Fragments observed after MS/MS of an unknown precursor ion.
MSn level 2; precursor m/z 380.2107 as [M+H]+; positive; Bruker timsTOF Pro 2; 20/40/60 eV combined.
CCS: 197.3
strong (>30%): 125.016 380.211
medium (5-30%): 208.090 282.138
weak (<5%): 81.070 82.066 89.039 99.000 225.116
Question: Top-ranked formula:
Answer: C20H30ClN3O2
Question: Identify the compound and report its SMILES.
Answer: CC(C)CCC(=O)NCC(=O)NC1CCN(Cc2ccc(Cl)cc2)CC1
Question: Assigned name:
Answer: N-[({1-[(4-chlorophenyl)methyl]piperidin-4-yl}carbamoyl)methyl]-4-methylpentanamide
